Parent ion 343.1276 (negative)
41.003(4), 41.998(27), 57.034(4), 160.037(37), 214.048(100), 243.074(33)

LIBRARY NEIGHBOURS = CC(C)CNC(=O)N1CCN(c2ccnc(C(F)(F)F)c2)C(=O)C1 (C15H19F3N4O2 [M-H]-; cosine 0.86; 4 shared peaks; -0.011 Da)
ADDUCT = [M-H]-
FORMULA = C16H19F3N2O3
GROUPS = amide; carbamate; benzene ring; trifluoromethyl
SMILES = CC(C)(C)OC(=O)N1CC(C(=O)Nc2cccc(C(F)(F)F)c2)C1
INSTRUMENT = Orbitrap ID-X
COLLISION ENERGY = NCE 60%
